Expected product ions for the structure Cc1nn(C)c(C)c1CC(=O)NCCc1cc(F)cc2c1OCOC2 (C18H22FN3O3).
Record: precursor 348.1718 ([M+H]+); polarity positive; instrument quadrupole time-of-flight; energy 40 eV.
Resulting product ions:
strong (>30%): 123.0924
medium (5-30%): 151.0562 [C9H8FO+] 318.1621 [C17H21FN3O2+] 151.0875
weak (<5%): 149.0716
Ion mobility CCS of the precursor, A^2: 177.9
